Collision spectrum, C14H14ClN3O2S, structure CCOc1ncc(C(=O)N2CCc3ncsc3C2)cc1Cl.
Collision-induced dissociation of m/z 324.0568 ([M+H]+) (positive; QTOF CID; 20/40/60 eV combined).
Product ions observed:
strong (>30%): 324.0575 112.0220
medium (5-30%): 155.9851 296.0259 127.9901 184.0162 139.0330 185.0121 124.0218 97.0111
weak (<5%): 72.9847 85.0114
Collision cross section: 183.3
